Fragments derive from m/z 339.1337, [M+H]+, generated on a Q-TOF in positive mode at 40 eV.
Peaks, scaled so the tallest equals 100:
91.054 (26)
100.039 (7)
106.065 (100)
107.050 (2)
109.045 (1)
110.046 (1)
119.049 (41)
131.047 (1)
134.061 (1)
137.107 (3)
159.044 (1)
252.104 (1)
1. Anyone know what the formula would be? C19H18N2O4
2. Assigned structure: C1c2ccccc2OC1C(=O)Nc1ccc(CN2CCOC2=O)cc1
